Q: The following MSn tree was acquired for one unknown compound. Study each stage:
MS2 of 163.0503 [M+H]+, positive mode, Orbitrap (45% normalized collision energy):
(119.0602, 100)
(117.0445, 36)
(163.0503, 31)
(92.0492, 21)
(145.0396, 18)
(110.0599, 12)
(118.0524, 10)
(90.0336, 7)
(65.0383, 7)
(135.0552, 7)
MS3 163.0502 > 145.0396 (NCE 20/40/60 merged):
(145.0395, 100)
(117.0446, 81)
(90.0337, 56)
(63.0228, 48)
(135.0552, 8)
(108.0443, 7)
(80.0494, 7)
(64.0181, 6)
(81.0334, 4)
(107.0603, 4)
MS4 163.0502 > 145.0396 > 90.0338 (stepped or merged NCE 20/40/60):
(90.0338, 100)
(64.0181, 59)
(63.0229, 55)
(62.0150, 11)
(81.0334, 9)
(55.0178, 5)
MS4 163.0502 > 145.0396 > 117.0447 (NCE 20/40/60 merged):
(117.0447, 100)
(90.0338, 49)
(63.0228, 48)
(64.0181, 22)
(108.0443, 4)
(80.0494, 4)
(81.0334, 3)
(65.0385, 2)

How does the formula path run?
C8H7N2O2+ -(H2O)-> C8H5N2O+ -(C2HNO)-> C6H4N+
C8H7N2O2+ -(H2O)-> C8H5N2O+ -(CO)-> C7H5N2+
From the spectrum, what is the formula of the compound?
C8H6N2O2
Putative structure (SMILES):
OC(=O)c1c[nH]c2ncccc12
